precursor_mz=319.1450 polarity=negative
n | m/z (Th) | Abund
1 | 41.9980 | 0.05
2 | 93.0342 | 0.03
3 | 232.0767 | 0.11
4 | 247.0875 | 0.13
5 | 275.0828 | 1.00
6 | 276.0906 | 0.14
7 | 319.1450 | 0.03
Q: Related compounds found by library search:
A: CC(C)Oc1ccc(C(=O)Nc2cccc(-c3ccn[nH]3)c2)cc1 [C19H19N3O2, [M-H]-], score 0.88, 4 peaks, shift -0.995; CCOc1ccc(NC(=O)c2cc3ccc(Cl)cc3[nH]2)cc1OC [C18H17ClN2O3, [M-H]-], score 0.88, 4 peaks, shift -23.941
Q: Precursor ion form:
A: [M-H]-
Q: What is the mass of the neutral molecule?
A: 320.1525
Q: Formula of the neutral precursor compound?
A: C20H20N2O2
Q: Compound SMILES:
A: Cc1ccc2c(NC(=O)c3ccc(OC(C)C)cc3)cccc2n1
Q: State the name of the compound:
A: 4-isopropoxy-N-(2-methylquinolin-5-yl)benzamide
Q: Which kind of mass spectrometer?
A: Orbitrap ID-X
Q: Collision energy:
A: NCE 45
